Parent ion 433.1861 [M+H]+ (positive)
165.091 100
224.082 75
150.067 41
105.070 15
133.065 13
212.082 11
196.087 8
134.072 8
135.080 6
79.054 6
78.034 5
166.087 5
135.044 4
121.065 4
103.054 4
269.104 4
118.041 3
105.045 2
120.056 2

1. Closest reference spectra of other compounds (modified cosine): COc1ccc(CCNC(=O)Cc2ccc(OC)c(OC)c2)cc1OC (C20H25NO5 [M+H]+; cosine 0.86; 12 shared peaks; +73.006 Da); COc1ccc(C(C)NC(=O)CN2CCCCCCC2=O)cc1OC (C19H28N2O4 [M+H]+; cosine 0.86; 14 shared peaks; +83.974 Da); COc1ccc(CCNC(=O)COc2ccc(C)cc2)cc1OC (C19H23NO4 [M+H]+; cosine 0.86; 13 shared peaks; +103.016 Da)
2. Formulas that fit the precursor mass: C26H31Cl2F (+0.3 ppm), C15H23F3N10S (+1.9 ppm), C24H24N4O4 (-2.2 ppm), C13H25F4N8O2P (+3.2 ppm); 89 CHNOPSFCl formulas within 5 ppm
3. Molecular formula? C24H24N4O4
4. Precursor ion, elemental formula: C24H25N4O4+
5. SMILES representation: COc1ccc(C(C)NC(=O)Cn2c(=O)n(-c3ccccc3)c3ncccc32)cc1OC
6. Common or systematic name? N-[1-(3,4-DIMETHOXYPHENYL)ETHYL]-2-{2-OXO-3-PHENYL-1H,2H,3H-IMIDAZO[4,5-B]PYRIDIN-1-YL}ACETAMIDE
7. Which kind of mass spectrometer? Orbitrap ID-X
8. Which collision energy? 60% (normalized)
